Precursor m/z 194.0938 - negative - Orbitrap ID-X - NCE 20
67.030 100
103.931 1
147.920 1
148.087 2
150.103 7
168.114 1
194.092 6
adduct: [M-H]-
neutral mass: 195.1008
formula: C9H13N3O2
fragments: 67.030 C3H3N2-
smiles: O=C(O)c1ccn(C2CCCNC2)n1
